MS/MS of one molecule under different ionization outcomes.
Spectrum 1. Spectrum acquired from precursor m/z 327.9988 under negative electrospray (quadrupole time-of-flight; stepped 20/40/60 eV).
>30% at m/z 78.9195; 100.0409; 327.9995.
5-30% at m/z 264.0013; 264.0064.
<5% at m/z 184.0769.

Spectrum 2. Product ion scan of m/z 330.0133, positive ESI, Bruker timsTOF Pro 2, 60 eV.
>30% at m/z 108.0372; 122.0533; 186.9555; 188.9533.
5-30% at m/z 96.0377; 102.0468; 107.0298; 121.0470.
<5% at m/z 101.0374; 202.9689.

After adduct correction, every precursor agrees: 329.0061 from 327.9988 as [M-H]-, 329.0060 from 330.0133 as [M+H]+.
Q: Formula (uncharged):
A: C13H13BrFNO3
Q: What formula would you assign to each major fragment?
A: from the [M+H]+ precursor, 186.9555 C7H5BrF+, 122.0533 C8H7F+, 108.0372 C7H5F+, 107.0298 C7H4F+, 96.0377 C6H5F+
Q: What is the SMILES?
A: O=C(CCc1ccc(Br)cc1F)NC1(C(=O)O)CC1
